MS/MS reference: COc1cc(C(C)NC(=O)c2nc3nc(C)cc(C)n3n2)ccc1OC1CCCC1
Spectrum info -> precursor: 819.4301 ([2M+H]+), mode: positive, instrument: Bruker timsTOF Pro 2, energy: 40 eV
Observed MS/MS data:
mz,intensity
151.076,97
192.089,17
219.139,100
